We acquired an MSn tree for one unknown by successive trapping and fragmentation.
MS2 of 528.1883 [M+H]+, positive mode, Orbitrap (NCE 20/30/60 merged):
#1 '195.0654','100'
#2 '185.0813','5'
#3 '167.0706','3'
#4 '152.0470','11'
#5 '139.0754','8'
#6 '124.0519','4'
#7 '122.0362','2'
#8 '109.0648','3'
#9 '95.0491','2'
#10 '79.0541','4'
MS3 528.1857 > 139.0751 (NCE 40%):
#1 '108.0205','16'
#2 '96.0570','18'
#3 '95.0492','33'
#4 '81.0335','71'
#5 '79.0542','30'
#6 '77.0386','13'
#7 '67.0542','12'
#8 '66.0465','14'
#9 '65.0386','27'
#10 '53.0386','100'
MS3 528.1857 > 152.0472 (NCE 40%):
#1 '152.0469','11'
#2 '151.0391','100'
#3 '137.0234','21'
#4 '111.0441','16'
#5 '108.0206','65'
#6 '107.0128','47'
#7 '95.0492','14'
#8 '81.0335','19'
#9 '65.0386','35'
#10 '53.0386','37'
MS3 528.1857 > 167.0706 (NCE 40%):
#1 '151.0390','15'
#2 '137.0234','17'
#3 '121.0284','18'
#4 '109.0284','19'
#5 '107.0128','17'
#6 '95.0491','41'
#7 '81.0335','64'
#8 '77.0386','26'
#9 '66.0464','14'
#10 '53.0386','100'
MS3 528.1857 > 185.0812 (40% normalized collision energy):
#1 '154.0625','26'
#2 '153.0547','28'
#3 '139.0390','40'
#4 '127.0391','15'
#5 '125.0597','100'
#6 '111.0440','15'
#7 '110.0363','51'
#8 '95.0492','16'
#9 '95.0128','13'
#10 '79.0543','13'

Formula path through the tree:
C27H30NO10+ -(C19H19NO8)-> C8H11O2+
C27H30NO10+ -(C19H22NO7)-> C8H8O3+
C27H30NO10+ -(C18H19NO7)-> C9H11O3+
C27H30NO10+ -(C18H17NO6)-> C9H13O4+
1. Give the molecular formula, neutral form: C27H29NO10
2. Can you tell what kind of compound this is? Benzenoids > Benzene and substituted derivatives > Benzoic acids and derivatives
3. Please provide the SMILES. COc1cc(C(=O)OCc2cccc(COC(=O)c3cc(OC)c(OC)c(OC)c3)n2)cc(OC)c1OC
4. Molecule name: Pirozadil
